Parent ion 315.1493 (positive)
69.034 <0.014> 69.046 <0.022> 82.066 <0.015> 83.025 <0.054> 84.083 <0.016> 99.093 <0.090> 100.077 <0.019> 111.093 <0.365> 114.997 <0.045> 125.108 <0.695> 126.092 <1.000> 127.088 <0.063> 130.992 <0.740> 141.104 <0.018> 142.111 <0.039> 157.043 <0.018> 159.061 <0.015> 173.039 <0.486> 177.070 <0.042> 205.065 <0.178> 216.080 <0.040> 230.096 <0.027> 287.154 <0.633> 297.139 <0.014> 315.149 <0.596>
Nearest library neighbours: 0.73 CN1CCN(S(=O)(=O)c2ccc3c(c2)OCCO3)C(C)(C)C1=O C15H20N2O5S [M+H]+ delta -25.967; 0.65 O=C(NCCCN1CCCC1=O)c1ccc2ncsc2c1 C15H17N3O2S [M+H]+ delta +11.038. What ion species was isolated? [M+H]+. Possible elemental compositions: C13H28ClO4P (+2.1 ppm), C13H22N4O3S (+2.4 ppm), C16H24FO3P (-8.6 ppm); 39 CHNOPSFCl formulas within 10 ppm. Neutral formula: C13H22N4O3S. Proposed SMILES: CC(C)n1cc(S(=O)(=O)N2CCN(C)C(=O)C2(C)C)cn1. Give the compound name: 1,3,3-trimethyl-4-{[1-(propan-2-yl)-1H-pyrazol-4-yl]sulfonyl}piperazin-2-one. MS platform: Bruker timsTOF Pro 2. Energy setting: 20/40/60 eV combined. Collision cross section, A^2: 171.9.
